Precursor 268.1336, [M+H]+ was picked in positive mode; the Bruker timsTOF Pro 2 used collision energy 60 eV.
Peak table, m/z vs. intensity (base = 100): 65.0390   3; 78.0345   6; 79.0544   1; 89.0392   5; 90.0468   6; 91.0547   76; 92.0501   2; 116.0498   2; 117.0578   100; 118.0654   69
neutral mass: 267.1259
precursor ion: C17H18NO2+
fragments: 118.0654 C8H8N+; 117.0578 C8H7N+; 91.0547 C7H7+; 90.0468 C7H6+; 89.0392 C7H5+; 78.0345 C5H4N+
diagnostic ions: 91.0547 = benzyl/tropylium
formula: C17H17NO2
rdbe: 10
groups: ester; benzene ring; pyridine
smiles: CCc1ccc(C(=O)OC2CCc3cccnc32)cc1
